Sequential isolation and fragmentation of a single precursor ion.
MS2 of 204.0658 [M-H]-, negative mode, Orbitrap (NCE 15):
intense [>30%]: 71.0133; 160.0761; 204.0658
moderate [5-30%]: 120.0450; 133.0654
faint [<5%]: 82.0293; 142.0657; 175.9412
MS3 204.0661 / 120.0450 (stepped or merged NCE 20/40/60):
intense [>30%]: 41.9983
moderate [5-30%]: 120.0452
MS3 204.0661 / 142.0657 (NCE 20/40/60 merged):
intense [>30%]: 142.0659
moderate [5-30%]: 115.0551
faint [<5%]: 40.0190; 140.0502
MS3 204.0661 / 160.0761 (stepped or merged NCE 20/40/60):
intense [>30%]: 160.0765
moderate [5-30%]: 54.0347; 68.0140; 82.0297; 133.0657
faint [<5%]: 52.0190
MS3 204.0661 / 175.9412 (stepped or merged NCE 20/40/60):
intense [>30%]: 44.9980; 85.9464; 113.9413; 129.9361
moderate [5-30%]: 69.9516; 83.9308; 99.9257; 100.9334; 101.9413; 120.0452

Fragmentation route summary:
C11H10NO3-, minus C4H4O2 gives C7H6NO-
C11H10NO3-, minus CH2O3 gives C10H8N-
C11H10NO3-, minus CO2 gives C10H10NO-
Formula	C11H11NO3
Smiles	O=C(O)C1CCN1C(=O)c1ccccc1
